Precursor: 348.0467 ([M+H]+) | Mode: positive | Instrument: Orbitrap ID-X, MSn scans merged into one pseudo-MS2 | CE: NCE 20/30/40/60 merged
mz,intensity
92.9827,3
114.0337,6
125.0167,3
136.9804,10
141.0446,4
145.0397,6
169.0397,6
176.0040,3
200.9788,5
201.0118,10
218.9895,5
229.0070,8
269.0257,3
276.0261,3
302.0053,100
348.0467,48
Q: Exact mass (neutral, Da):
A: 347.0398
Q: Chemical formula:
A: C15H13N3O3S2
Q: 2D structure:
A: c1cccc2oc(Sc3nc(SC)ncc3C(=O)OCC)nc12
